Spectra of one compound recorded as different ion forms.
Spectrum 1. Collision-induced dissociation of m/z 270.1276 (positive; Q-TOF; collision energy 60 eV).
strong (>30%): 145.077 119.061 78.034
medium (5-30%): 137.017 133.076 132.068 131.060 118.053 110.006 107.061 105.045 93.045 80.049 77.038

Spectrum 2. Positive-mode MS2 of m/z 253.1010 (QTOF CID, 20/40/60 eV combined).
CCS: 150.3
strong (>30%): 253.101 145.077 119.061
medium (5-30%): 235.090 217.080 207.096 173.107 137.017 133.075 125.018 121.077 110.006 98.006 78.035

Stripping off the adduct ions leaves 269.1203 from 270.1276 as [M+H]+, 269.1203 from 253.1010 as [M+H-NH3]+.
{"formula": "C12H19N3O2S", "fragments": "from the [M+H-NH3]+ precursor, 173.107 C11H13N2+, 145.077 C9H9N2+, 137.017 C6H5N2S+, 119.061 C7H7N2+, 78.035 C5H4N+", "smiles": "CC1CCCN(c2ncccc2S(N)(=O)=O)CC1"}
